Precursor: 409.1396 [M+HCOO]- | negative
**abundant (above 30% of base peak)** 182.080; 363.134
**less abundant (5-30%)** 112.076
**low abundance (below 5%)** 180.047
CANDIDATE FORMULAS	C16H20F4N2O3 (+1.1 ppm), C11H24ClF3N6S (-2.7 ppm), C16H23ClF6 (+5.9 ppm), C9H23F3N8S2 (-6.9 ppm); 94 CHNOPSFCl formulas within 10 ppm
FORMULA	C16H20F4N2O3
RDBE	6
SMILES	FC(F)(F)C1CN(C(=O)NCc2ccc(CO)c(F)c2)CC(C)(C)O1
INSTRUMENT	Bruker timsTOF Pro 2
COLLISION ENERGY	20 eV
CCS	199.9
